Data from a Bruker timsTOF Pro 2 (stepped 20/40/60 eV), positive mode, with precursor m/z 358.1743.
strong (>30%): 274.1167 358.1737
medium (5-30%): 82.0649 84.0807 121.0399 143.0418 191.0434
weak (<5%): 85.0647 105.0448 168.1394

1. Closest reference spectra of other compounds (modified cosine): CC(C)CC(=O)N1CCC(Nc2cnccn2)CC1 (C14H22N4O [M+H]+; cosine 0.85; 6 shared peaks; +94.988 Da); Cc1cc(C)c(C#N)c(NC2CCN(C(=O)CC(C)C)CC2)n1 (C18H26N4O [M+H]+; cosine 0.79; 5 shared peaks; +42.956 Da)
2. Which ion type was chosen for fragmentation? [M+H]+
3. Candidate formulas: C17H22F3N3O2 (+1.7 ppm), C11H27N5O6S (-3.3 ppm), C20H21F2N3O (+4.9 ppm), C12H25F2N5O3S (+6.7 ppm); 56 CHNOPSFCl formulas within 10 ppm
4. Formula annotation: C17H22F3N3O2
5. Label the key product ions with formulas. 274.1167 C12H15F3N3O+; 191.0434 C7H6F3N2O+; 143.0418 C6H5F2N2+; 121.0399 C6H5N2O+; 85.0647 C5H9O+; 84.0807 C5H10N+; 82.0649 C5H8N+
6. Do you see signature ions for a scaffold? 84.0807 = tetrahydropyridinium (piperidine type)
7. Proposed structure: CCC(C)C(=O)N1CCC(N(C(=O)C(F)(F)F)c2cccnc2)CC1
